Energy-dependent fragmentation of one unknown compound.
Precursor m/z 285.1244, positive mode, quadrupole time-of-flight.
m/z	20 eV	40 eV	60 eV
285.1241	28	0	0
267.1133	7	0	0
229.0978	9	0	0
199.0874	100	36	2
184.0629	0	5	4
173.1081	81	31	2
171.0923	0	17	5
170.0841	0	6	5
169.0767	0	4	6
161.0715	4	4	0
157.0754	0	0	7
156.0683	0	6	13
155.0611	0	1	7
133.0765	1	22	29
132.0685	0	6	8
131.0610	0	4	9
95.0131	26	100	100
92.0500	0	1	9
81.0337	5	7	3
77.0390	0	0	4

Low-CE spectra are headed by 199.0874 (C12H11N2O+); high-CE spectra are headed by 95.0131 (C5H3O2+).
1. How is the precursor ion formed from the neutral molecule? [M+H]+
2. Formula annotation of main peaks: 199.0874 C12H11N2O+; 173.1081 C11H13N2+; 171.0923 C11H11N2+; 156.0683 C10H8N2+; 133.0765 C8H9N2+; 95.0131 C5H3O2+
3. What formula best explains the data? C16H16N2O3
4. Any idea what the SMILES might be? c1(C(=O)N2CC(C)C(=O)N(C)c3ccccc32)ccco1
